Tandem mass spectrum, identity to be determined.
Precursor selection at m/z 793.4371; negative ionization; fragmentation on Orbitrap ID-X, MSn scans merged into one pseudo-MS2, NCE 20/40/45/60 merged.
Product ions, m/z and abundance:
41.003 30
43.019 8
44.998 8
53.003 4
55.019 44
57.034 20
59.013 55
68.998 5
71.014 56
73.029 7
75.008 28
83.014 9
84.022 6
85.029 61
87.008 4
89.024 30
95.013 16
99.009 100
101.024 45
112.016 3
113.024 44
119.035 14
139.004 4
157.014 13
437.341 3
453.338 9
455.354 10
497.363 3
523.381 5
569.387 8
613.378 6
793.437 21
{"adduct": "[M-H]-", "formula": "C42H66O14", "smiles": "CC1(C)CCC2(C(=O)O)CCC3(C)C(=CCC4C5(C)CCC(OC6OC(C(=O)O)C(O)C(O)C6OC6OC(CO)C(O)C(O)C6O)C(C)(C)C5CCC43C)C2C1", "name": "Zingibroside R1"}
